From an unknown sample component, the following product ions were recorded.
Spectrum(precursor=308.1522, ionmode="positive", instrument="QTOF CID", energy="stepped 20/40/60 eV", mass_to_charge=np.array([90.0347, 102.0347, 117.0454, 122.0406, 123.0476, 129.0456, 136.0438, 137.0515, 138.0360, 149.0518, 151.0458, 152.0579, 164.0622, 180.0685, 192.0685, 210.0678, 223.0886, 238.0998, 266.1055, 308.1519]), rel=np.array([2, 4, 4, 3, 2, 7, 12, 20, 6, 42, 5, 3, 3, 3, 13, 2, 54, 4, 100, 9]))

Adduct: [M+H]+
Formula: C14H18FN5O2
Groups: amide; benzene ring; aryl fluoride
Smiles: CCOCC(=O)Nc1ccc(-c2nnnn2C(C)C)c(F)c1
